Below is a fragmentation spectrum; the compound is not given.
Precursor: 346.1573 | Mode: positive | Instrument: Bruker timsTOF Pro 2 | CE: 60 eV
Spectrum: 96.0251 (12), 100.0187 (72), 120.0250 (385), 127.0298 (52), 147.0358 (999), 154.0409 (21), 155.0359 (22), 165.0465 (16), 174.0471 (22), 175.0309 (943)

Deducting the [M+H]+ adduct from the precursor gives 346.1573 - 1.0073 = 345.1500 Da.
Mass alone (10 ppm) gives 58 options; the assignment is C18H20FN3O3, error +3.3 ppm, RDBE 10.
Annotated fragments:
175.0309 C9H4FN2O+, loss of C9H17NO2
147.0358 C8H4FN2+, loss of C10H17NO3
It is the C18H20FN3O3 compound drawn as O=C(c1cc2nccnc2cc1F)N1CCOCC1C1CCCC1O.
